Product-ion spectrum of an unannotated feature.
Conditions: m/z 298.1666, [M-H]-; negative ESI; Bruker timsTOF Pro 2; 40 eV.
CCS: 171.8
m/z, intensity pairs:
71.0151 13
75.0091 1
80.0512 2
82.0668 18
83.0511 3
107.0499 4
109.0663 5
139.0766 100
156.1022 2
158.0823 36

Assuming [M-H]-, what neutral mass results? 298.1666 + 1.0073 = 299.1739 Da.
Formula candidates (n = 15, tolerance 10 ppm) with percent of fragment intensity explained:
C15H25NO5 +2.0 ppm, 100%
C13H22FN5O2 -6.3 ppm, 99%
C14H26N3O2P -8.0 ppm, 80%
Result: C15H25NO5 (+2.0 ppm, RDBE 4). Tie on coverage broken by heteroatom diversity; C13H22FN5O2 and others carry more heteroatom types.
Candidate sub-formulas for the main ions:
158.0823 C7H12NO3-, loss of C8H12O2
139.0766 C8H11O2-, loss of C7H13NO3
109.0663 C7H9O-, loss of C8H15NO4
82.0668 C5H8N-, loss of C10H16O5
71.0151 C3H3O2-, loss of C12H21NO3
Fragments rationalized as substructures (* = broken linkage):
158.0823 *N1CCCC1(COC)C(=O)O
139.0766 *C(=O)CCC1CCOCC1
Annotation: COCC1(C(=O)O)CCCN1C(=O)CCC1CCOCC1, C15H25NO5
